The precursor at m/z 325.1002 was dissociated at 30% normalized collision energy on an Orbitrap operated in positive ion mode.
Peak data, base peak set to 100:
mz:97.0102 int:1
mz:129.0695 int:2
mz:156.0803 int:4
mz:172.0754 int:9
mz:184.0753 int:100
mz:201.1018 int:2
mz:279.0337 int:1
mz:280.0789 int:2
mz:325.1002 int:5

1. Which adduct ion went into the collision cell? [M+H]+
2. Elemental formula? C18H16N2O2S
3. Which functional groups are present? amide, benzene ring, pyridine, thiophene
4. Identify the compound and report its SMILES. O=C(Cc1ccsc1)NCc1cccnc1Oc1ccccc1
5. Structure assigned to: N-[(2-PHENOXYPYRIDIN-3-YL)METHYL]-2-(THIOPHEN-3-YL)ACETAMIDE
